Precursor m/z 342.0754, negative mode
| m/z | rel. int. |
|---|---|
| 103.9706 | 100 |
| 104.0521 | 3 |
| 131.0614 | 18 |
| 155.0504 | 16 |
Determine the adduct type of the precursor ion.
[M-H]-
Which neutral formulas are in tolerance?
C10H15F2N3O8 (-0.1 ppm), C14H18FN3O2S2 (+0.7 ppm), C16H22ClNOS2 (-1.3 ppm), C10H19Cl2F4N3O (-4.2 ppm), C14H10F5N5 (-8.6 ppm); 89 CHNOPSFCl formulas within 10 ppm
Anyone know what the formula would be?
C14H18FN3O2S2
Annotation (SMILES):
Cc1ccc(CS(=O)(=O)Nc2nnc(C(C)(C)C)s2)c(F)c1
Instrument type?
Bruker timsTOF Pro 2
Which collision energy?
60 eV
Collision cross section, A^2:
176.9
